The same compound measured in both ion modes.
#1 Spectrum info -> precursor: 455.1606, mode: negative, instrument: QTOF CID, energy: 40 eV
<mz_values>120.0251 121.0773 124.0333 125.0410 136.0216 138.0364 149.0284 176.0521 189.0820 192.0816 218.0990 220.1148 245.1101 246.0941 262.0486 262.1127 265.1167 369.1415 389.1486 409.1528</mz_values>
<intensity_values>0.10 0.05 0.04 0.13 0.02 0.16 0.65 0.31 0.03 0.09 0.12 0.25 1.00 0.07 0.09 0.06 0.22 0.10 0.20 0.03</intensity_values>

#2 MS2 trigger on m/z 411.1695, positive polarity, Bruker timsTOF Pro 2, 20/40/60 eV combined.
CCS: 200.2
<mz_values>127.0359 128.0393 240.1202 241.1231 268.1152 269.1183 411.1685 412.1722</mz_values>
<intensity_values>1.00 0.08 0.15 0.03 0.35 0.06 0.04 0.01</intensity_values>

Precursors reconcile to 410.1624 from 455.1606 as [M+HCOO]-; 410.1622 from 411.1695 as [M+H]+.
FORMULA	C21H22F4N2O2
FRAGMENTS	from the [M+H]+ precursor, 268.1152 C14H16F2NO2+; 127.0359 C7H5F2+
SMILES	CC(C)(CCC(=O)NCc1ccc(F)cc1F)C(=O)NCc1ccc(F)cc1F
